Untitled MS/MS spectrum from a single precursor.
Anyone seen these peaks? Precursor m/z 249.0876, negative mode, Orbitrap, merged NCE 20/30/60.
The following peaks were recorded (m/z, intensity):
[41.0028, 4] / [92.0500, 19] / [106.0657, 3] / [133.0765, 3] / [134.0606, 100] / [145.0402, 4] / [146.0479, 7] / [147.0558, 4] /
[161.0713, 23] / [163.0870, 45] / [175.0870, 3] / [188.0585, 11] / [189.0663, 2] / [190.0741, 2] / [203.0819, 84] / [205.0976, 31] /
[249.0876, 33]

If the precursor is [M-H]-, then M = 249.0876 + 1.0073 = 250.0949 Da.
Within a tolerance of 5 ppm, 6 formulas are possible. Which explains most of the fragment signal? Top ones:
C10H16F2N2OS -1.1 ppm, 50%
C7H15ClN6O2 +1.5 ppm, 12%
C12H14N2O4 -1.9 ppm, 100%
Second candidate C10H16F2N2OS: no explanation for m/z 203.0819. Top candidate C12H14N2O4: C11H11N2O2-.
Best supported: C12H14N2O4, mass error -1.9 ppm, RDBE 7.
MS2 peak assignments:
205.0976 C11H13N2O2-, loss of carbon dioxide (CO2)
203.0819 C11H11N2O2-, loss of formic acid (or H2O + CO) (CH2O2)
188.0585 C10H8N2O2-, loss of C2H5O2
163.0870 C9H11N2O-, loss of C3H2O3
161.0713 C9H9N2O-, loss of C3H4O3
146.0479 C8H6N2O-, loss of C4H7O3
134.0606 C8H8NO-, loss of C4H5NO3
92.0500 C6H6N-, loss of C6H7NO4
41.0028 C2HO-, loss of C10H12N2O3
Fragment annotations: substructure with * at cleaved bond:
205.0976 *CN(C)C(=O)c1ccc(NC(C)=O)cc1
203.0819 *CN(C)C(=O)c1ccc(NC(C)=O)cc1
163.0870 *CN(C)C(=O)c1ccc(N*)cc1
161.0713 *CN(C)C(=O)c1ccc(N*)cc1
Note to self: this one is CC(=O)Nc1ccc(C(=O)N(C)CC(=O)O)cc1, C12H14N2O4.
